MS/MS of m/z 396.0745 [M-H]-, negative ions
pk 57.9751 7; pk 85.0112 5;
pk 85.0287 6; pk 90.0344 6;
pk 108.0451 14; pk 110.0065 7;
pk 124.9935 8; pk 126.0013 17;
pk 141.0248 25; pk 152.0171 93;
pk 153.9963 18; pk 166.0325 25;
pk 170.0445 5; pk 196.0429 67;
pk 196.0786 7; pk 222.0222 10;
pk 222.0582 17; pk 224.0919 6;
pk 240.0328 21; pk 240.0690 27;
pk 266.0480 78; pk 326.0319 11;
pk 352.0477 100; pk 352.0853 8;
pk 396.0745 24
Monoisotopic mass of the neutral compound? 397.0831. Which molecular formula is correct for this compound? C17H19NO8S. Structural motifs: ester; lactam; alcohol; thioether. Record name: Faropenem daloxate. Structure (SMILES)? Cc1oc(=O)oc1COC(=O)C1=C(C2CCCO2)SC2C(C(C)O)C(=O)N12. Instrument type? Orbitrap ID-X. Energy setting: stepped or merged NCE 15/20/60.
